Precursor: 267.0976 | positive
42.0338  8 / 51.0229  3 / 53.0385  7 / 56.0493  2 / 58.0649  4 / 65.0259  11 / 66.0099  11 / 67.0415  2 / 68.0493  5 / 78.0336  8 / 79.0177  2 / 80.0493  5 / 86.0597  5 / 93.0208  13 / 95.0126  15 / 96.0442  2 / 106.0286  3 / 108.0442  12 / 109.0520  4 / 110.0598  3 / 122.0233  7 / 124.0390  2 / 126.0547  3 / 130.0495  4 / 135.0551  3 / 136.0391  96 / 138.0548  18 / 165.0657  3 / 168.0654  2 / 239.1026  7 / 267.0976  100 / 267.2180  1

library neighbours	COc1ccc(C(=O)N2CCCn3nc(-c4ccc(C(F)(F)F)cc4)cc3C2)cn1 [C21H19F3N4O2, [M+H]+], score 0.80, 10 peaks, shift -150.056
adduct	[M+H]+
neutral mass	266.0903
candidate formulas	C12H14N2O5 (+0.2 ppm), C15H19ClS (+2.7 ppm), C9H15FN2O6 (-4.1 ppm); 11 CHNOPSFCl formulas within 5 ppm
formula	C12H14N2O5
smiles	COc1ccc(C(=O)N2CCOC(C(=O)O)C2)cn1
instrument	Orbitrap ID-X, MSn scans merged into one pseudo-MS2
collision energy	NCE 20/40/45/60 merged
